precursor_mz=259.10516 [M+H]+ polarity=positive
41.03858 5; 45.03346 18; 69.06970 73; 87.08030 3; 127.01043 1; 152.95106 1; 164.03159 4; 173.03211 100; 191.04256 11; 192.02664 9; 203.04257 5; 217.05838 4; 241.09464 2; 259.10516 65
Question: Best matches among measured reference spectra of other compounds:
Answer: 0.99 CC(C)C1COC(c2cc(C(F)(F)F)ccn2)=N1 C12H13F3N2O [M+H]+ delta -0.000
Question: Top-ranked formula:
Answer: C12H13F3N2O
Question: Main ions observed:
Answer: 173.03211 C7H4F3N2+, 69.06970 C5H9+, 45.03346 C2H5O+
Question: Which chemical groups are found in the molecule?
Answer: pyridine; trifluoromethyl
Question: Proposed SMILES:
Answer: O1CC(C(C)C)N=C1c1ccc(C(F)(F)F)cn1
Question: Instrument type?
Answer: Orbitrap ID-X
Question: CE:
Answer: 30% (normalized)
